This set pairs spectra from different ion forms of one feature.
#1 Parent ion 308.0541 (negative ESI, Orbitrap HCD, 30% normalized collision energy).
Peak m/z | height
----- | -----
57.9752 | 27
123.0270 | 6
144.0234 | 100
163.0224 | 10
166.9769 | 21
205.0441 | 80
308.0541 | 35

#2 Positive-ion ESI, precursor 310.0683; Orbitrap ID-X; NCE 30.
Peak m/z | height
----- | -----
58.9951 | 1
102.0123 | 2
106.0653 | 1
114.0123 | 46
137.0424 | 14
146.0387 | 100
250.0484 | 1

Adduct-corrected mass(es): 309.0614 from 308.0541 as [M-H]-, 309.0610 from 310.0683 as [M+H]+.
FORMULA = C13H15N3O2S2
FRAGMENTS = from the [M+H]+ precursor, 146.0387 C4H8N3OS+; 137.0424 C8H9S+; 114.0123 C3H4N3S+
SMILES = n1nc(NC(=O)CSc2ccc(C)cc2)sc1COC
